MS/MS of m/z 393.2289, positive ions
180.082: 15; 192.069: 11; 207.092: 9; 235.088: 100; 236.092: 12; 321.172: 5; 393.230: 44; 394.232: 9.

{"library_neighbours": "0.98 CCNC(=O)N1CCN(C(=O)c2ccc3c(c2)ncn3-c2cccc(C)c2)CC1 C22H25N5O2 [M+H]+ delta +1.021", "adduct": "[M+H]+", "formula": "C23H28N4O2", "groups": "amide; alcohol; tertiary amine; benzene ring; piperazine; imidazole", "smiles": "Cc1cccc(-n2cnc3cc(C(=O)N4CCN(C(C)(C)CO)CC4)ccc32)c1", "name": "2-methyl-2-{4-[1-(3-methylphenyl)-1H-1,3-benzodiazole-5-carbonyl]piperazin-1-yl}propan-1-ol", "instrument": "Bruker timsTOF Pro 2", "collision_energy": "20/40/60 eV combined", "ccs": "210.1"}
